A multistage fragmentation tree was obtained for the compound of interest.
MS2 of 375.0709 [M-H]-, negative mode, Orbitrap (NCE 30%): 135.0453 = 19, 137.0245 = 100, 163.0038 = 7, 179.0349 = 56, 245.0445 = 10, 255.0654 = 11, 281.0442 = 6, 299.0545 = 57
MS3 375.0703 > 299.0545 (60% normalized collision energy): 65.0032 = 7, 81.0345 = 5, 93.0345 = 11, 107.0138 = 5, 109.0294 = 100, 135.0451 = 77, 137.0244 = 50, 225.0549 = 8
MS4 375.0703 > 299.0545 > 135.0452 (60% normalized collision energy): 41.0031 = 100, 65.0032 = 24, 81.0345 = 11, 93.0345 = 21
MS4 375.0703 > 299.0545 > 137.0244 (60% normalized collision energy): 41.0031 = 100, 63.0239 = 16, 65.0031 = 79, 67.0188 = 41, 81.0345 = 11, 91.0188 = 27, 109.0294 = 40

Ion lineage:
C18H15O9- -(C2H4O3)-> C16H11O6- -(C8H4O4)-> C8H7O2-
C18H15O9- -(C2H4O3)-> C16H11O6- -(C9H6O3)-> C7H5O3-
Q: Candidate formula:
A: C18H16O9
Q: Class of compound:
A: Phenylpropanoids and polyketides / Depsides and depsidones
Q: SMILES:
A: COCc1c(O)c(C(=O)O)c(C)c2c1OC(=O)c1c(C)cc(O)c(O)c1O2
